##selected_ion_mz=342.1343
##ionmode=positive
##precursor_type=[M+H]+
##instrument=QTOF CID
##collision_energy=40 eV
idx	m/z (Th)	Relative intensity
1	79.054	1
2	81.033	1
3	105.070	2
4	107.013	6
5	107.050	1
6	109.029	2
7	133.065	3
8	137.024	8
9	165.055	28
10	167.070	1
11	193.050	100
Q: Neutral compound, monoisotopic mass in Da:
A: 341.1263
Q: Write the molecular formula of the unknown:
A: C19H19NO5
Q: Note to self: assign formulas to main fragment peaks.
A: 193.050 C10H9O4+; 165.055 C9H9O3+; 137.024 C7H5O3+; 133.065 C9H9O+; 107.013 C6H3O2+
Q: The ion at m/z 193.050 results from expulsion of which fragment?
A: C9H11NO
Q: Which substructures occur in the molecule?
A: amide; methoxy; benzene ring
Q: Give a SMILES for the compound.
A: COc1cc(C(=O)NCC2Cc3ccccc3O2)cc2c1OCCO2
